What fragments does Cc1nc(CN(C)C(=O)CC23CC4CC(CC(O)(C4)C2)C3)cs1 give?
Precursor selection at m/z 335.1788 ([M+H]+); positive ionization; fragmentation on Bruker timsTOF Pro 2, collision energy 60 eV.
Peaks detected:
112.022(100),93.070(37),70.995(29),95.049(24),151.112(17),107.086(14),91.054(11),77.039(10),109.065(7),133.102(7),105.070(7),81.070(4),143.064(3),79.054(3)
